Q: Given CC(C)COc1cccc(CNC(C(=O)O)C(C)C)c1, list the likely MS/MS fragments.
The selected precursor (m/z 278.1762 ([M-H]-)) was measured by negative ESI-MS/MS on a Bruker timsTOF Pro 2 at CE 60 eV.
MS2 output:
>30% at m/z 106.044 [C7H6O-].
5-30% at m/z 104.050 [C7H6N-], 133.067 [C9H9O-], 92.028 [C6H4O-].
<5% at m/z 160.074.
Ion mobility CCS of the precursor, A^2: 169.5
